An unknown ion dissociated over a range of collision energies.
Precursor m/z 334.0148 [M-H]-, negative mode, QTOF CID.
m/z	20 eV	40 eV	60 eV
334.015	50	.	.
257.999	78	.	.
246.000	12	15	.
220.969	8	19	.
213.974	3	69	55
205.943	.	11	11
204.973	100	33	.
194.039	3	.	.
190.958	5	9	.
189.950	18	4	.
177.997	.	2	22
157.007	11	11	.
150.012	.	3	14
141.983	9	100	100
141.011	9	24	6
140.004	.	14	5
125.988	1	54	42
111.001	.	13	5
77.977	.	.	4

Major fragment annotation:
257.999 C10H9ClNO3S-, 246.000 C9H9ClNO3S-, 213.974 C8H5ClNO2S-, 204.973 C7H6ClO3S-, 177.997 C8H4NO2S-, 141.011 C7H6ClO-, 140.004 C2H6NO4S-, 111.001 C6H4Cl-
So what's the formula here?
C12H14ClNO6S
Output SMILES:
COc1cc(Cl)ccc1S(=O)(=O)N1CCOCC1C(=O)O
